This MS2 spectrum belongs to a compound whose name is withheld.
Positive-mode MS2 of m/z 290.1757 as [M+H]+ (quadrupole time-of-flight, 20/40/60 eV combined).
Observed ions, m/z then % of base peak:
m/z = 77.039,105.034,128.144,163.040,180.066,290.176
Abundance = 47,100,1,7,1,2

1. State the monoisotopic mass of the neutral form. 289.1678
2. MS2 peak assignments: 163.040 C9H7O3+, 105.034 C7H5O+, 77.039 C6H5+
3. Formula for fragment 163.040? C9H7O3+
4. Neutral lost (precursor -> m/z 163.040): C8H17N
5. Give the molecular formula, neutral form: C17H23NO3
6. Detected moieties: ester, amide, benzene ring
7. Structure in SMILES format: CC1CCCC(NC(=O)COC(=O)c2ccccc2)C1C
8. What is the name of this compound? [(2,3-dimethylcyclohexyl)carbamoyl]methyl benzoate
